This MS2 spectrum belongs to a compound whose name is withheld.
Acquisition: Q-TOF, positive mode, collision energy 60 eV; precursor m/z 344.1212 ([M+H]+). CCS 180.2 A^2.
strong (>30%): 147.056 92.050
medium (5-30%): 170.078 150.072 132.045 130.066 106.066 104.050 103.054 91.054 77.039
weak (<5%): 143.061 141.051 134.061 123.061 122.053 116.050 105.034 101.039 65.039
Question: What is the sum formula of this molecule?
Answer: C18H15F2N3O2
Question: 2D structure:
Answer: CC(F)(F)c1cccc(NC(=O)Cn2ncc(=O)c3ccccc32)c1
